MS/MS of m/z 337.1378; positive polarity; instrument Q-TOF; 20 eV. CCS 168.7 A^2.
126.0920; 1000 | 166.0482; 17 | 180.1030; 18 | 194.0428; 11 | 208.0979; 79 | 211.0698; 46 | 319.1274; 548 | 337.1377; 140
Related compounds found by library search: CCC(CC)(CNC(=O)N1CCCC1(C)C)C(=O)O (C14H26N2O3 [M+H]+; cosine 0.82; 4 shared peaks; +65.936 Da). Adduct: [M+H]+. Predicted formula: C14H19F3N2O4. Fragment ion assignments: 319.1274 C14H18F3N2O3+; 211.0698 C7H10F3N2O2+; 126.0920 C7H12NO+. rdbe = 5. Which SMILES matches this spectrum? O=C(O)C1CCC(NC(=O)C2CC(=O)N(CC(F)(F)F)C2)CC1.
